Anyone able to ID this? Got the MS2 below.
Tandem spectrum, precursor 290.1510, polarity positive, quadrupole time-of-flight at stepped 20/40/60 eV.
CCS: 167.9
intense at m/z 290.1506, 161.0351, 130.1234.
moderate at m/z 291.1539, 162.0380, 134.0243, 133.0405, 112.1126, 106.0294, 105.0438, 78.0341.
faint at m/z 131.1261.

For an [M+H]+ ion, the uncharged species has mass 290.1510 - 1.0073 = 289.1437 Da.
A 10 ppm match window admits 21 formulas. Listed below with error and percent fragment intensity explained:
C8H19N9OS +1.4 ppm, 33%
C15H19N3O3 +3.7 ppm, 90%
C12H23ClF3NO +5.9 ppm, 66%
C11H23F3NO2P +6.5 ppm, 69%
C10H20ClN7O +6.7 ppm, 34%
The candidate C15H19N3O3 wins on explained fragment intensity; error +3.7 ppm, RDBE 8.
Main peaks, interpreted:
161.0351 C8H5N2O2+, loss of C7H15NO
133.0405 C7H5N2O+, loss of C8H15NO2
130.1234 C7H16NO+, loss of C8H4N2O2
112.1126 C7H14N+, loss of C8H6N2O3
105.0438 C6H5N2+, loss of C9H15NO3
78.0341 C5H4N+, loss of C10H16N2O3
Give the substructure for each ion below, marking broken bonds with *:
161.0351 *C(=O)c1cc(-c2ccoc2)n[nH]1
133.0405 *c1cc(-c2ccoc2)n[nH]1
130.1234 *N1CC(C)C(C)(CO)C1
112.1126 *CC1(C)CN(*)CC1C
The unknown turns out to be {1-[3-(furan-3-yl)-1H-pyrazole-5-carbonyl]-3,4-dimethylpyrrolidin-3-yl}methanol; its formula is C15H19N3O3 and its SMILES is CC1CN(C(=O)c2cc(-c3ccoc3)n[nH]2)CC1(C)CO.
Positional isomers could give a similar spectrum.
